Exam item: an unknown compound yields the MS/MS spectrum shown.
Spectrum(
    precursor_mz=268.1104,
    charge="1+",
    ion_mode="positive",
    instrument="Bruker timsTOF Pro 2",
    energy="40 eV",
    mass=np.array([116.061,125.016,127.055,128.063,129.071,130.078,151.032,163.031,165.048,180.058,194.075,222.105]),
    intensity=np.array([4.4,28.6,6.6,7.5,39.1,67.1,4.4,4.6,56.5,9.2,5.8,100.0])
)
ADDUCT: [M+H]+
FORMULA: C14H18ClNO2
GROUPS: amide; alcohol; benzene ring; pyrrolidine; aryl chloride
SMILES: CC(C)(O)C(=O)N1CCC(c2ccc(Cl)cc2)C1
